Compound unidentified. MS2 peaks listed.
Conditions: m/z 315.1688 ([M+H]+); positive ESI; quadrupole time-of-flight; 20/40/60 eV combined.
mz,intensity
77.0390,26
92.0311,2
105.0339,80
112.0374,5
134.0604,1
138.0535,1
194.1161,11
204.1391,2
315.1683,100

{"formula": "C16H21F3N2O", "smiles": "O=C(NCCC1CCN(CC(F)(F)F)CC1)c1ccccc1"}
